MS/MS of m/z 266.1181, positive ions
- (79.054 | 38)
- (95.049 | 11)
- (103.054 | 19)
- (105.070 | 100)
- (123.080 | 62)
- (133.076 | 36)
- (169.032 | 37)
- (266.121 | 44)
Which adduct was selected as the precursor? [M+H-H2O]+. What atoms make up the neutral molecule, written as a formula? C14H18FNO4. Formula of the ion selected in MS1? C14H17FNO3+. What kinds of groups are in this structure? carboxylic acid; carbamate; benzene ring; aryl fluoride. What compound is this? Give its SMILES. CC(C)(C)OC(=O)NC(CC(=O)O)c1ccc(F)cc1. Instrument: Orbitrap ID-X. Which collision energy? NCE 20/30/60 merged.
